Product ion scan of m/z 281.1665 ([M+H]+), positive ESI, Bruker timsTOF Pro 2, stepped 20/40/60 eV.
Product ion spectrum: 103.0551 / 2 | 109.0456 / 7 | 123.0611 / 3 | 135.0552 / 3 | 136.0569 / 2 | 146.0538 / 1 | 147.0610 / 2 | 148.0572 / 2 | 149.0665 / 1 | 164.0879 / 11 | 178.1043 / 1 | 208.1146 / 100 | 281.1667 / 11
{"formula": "C15H21FN2O2", "smiles": "CC(C(=O)N(C)C)N1CCOC(c2cccc(F)c2)C1"}
